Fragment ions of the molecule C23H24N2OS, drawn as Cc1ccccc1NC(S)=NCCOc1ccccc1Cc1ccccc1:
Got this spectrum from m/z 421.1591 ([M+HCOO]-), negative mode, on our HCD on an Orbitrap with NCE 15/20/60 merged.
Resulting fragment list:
s [over 30%]: 183.081 | m [5 to 30%]: 131.061, 375.153, 191.064
